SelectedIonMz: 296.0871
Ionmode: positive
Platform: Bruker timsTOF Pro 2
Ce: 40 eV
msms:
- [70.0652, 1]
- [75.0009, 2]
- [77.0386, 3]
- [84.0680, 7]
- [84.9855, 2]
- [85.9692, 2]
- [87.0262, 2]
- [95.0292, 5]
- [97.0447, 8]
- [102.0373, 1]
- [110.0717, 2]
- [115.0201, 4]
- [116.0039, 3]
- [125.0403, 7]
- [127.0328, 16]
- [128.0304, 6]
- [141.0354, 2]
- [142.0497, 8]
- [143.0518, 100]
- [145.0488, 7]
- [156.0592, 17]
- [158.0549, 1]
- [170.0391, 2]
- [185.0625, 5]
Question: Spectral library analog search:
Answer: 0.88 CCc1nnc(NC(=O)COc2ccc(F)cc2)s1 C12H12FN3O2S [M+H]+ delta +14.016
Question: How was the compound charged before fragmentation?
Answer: [M+H]+
Question: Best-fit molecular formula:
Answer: C13H14FN3O2S
Question: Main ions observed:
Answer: 156.0592 C6H10N3S+; 127.0328 C5H7N2S+; 125.0403 C7H6FO+; 97.0447 C6H6F+; 95.0292 C6H4F+
Question: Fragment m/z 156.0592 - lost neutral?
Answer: C7H5FO2
Question: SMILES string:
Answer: CC(C)c1nnc(NC(=O)COc2ccccc2F)s1
